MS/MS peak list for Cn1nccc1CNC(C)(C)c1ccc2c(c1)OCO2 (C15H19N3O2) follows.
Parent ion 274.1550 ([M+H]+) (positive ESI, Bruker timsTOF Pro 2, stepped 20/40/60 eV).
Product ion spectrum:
# MAJOR [over 30%]
274.1558, 163.0757, 83.0612
# MODERATE [5 to 30%]
105.0707, 133.0654, 79.0553, 77.0393, 103.0549, 135.0448
CCS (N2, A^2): 160.3
